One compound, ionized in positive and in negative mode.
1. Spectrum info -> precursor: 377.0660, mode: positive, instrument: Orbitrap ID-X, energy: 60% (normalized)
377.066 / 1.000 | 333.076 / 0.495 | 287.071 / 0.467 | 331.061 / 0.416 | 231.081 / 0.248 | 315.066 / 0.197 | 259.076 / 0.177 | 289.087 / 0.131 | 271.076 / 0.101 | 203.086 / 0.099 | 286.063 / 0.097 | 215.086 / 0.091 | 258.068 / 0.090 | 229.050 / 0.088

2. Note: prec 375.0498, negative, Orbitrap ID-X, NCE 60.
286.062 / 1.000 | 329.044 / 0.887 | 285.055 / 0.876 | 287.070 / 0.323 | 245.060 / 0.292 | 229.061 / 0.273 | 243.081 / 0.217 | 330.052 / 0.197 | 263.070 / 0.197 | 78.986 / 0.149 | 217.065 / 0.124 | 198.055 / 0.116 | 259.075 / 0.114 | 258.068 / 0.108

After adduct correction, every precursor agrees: 376.0587 from 377.0660 as [M+H]+, 376.0571 from 375.0498 as [M-H]-.
formula	C21H12O7
fragments	from the [M+H]+ precursor, 333.076 C20H13O5+, 331.061 C20H11O5+, 315.066 C20H11O4+, 287.071 C19H11O3+, 259.076 C18H11O2+
smiles	O=C(O)c1ccc2c(c1)C(=O)OC21c2ccc(O)cc2Oc2cc(O)ccc21
name	5-Carboxyfluorescein
